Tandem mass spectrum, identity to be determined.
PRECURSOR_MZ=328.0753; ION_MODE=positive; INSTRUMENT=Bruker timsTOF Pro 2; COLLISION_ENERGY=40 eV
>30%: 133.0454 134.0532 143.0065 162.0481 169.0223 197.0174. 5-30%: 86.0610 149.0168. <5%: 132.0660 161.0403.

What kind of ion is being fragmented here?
[M+H]+
Mass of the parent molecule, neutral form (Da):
327.0674
Ion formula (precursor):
C15H16ClFNO4+
Interpreted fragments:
169.0223 C9H7ClF+, 134.0532 C9H7F+, 133.0454 C9H6F+
Which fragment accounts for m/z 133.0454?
C9H6F+
What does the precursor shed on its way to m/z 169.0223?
C6H9NO4
Which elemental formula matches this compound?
C15H15ClFNO4
Anyone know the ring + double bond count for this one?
8
Which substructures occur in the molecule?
carboxylic acid; amide; benzene ring; morpholine; aryl fluoride; aryl chloride
Annotation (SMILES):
O=C(O)C1CN(C(=O)C2CC2c2c(F)cccc2Cl)CCO1
